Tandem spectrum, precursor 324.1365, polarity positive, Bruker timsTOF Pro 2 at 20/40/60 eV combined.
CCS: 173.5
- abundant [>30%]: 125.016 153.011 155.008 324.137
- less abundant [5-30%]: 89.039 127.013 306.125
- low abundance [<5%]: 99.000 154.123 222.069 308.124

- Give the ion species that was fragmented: [M+H]+
- Neutral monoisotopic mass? 323.1288
- Formula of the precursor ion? C17H23ClNO3+
- Major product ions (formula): 306.125 C17H21ClNO2+; 153.011 C8H6ClO+; 125.016 C7H6Cl+; 89.039 C7H5+
- What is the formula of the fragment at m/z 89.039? C7H5+
- What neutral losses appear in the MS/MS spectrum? H2O (water) to 306.125
- Diagnostic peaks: 125.016 = chlorobenzyl
- MolecularFormula: C17H22ClNO3
- Double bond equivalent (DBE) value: 7
- Groups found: amide, alcohol, benzene ring, pyrrolidine, aryl chloride
- Report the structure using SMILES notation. Cc1cc(Cl)ccc1C(=O)N1CCCC1C1COCCC1O
